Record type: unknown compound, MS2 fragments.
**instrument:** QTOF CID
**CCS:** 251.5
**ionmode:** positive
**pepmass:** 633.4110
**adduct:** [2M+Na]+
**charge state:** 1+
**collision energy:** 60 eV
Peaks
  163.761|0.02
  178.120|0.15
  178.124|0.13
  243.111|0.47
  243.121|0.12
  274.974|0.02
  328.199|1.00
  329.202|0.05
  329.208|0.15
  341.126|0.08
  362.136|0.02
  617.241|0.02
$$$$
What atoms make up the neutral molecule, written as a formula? C17H27N3O2. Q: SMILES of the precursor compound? N(CC(c1ccco1)N1CCCCC1)C(=O)N(C)C1CCC1. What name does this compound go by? 3-cyclobutyl-1-[2-(furan-2-yl)-2-(piperidin-1-yl)ethyl]-3-methylurea.
